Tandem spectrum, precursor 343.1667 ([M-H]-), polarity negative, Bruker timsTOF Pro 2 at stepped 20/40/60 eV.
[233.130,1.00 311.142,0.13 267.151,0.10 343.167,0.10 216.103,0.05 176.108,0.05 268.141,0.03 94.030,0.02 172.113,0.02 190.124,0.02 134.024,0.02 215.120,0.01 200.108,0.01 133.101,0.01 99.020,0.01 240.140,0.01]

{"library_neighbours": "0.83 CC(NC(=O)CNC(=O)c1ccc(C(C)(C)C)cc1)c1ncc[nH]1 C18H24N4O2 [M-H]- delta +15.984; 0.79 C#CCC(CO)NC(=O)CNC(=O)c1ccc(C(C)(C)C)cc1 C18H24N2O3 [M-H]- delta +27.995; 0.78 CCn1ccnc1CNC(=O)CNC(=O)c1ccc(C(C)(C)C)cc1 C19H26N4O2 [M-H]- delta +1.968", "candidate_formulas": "C19H30ClFS (-0.3 ppm), C19H24N2O4 (+1.1 ppm), C15H30ClFO5 (-7.6 ppm), C14H22F2N6O2 (-9.5 ppm); 51 CHNOPSFCl formulas within 10 ppm", "formula": "C19H24N2O4", "precursor_ion": "C19H23N2O4-", "fragments": "311.142 C18H19N2O3-; 267.151 C17H19N2O-; 233.130 C13H17N2O2-", "smiles": "C#CCC(NC(=O)CNC(=O)c1ccc(C(C)(C)C)cc1)C(=O)OC"}
